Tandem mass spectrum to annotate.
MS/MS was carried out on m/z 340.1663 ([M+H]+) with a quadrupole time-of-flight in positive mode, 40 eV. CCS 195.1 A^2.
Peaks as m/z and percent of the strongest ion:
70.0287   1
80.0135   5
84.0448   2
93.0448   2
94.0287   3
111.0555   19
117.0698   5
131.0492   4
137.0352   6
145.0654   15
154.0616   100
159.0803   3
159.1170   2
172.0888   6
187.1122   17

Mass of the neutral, [M+H]+ basis: 340.1663 - 1.0073 = 339.1590 Da
Tolerance 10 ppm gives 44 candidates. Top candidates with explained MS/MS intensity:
C16H22FN3O4 -1.2 ppm, 100%
C19H21N3O3 +2.2 ppm, 100%
C14H22ClN7O +4.7 ppm, 100%
C13H22N7O2P +5.2 ppm, 100%
Rather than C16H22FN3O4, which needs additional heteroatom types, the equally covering C19H21N3O3 is selected (+2.2 ppm, RDBE 11).
Here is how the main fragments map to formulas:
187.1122 C13H15O+, loss of C6H7N3O2
154.0616 C6H8N3O2+, loss of C13H14O
145.0654 C10H9O+, loss of C9H13N3O2
137.0352 C6H5N2O2+, loss of C13H17NO
117.0698 C9H9+, loss of C10H13N3O3
111.0555 C5H7N2O+, loss of C14H15NO2
80.0135 C4H2NO+, loss of C15H20N2O2
Give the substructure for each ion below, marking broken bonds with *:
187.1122 *C(c1oc2ccccc2c1C)C(C)C
154.0616 *NC(=O)c1ccc(=O)n(C)n1
145.0654 *C(*)c1oc2ccccc2c1C
137.0352 *C(=O)c1ccc(=O)n(C)n1
These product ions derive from Cc1c(C(NC(=O)c2ccc(=O)n(C)n2)C(C)C)oc2ccccc12, molecular formula C19H21N3O3.
